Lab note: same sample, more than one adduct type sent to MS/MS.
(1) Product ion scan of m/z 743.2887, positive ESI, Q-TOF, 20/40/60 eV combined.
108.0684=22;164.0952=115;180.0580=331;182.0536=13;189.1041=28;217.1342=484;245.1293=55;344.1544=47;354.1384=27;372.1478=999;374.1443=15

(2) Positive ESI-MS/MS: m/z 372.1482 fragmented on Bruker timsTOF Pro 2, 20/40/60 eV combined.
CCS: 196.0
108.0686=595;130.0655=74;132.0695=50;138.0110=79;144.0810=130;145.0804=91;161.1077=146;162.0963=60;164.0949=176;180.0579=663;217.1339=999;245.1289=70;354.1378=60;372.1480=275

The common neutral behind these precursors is 371.1407 from 743.2887 as [2M+H]+; 371.1409 from 372.1482 as [M+H]+.
Which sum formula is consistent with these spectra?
C20H22ClN3O2
Major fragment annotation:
from the [2M+H]+ precursor, 372.1478 C20H23ClN3O2+, 245.1293 C14H17N2O2+, 217.1342 C13H17N2O+, 180.0580 C10H11ClN+
In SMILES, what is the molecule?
CCC(=O)Nc1ccc(NC2CCCN(c3ccccc3Cl)C2=O)cc1
Which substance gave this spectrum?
N-(4-{[1-(2-chlorophenyl)-2-oxopiperidin-3-yl]amino}phenyl)propanamide
